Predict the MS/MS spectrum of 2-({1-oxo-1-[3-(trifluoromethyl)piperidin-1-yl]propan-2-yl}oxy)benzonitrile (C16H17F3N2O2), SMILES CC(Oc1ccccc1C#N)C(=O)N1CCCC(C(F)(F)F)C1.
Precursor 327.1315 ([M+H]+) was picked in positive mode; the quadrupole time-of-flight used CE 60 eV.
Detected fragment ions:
strong (>30%): 84.082 120.046 152.069 180.100
medium (5-30%): 77.021 91.055 97.046 102.035 124.038 138.053 140.108 146.061
CCS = 166.6
